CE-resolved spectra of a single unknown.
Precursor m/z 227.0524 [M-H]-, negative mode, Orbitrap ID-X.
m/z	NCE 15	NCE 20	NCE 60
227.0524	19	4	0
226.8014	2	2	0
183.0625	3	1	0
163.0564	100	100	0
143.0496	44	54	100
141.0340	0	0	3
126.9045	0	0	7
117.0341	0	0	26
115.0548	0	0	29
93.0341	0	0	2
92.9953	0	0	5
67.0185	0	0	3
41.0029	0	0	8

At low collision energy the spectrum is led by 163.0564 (C10H8FO-); at high energy, 143.0496 (C10H7O-) takes over.
Fragment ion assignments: 163.0564 C10H8FO-, 143.0496 C10H7O-, 117.0341 C8H5O-, 115.0548 C9H7-. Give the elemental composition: C11H10F2O3. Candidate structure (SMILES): c12ccccc1CC(C(=O)O)C(C(F)F)O2.
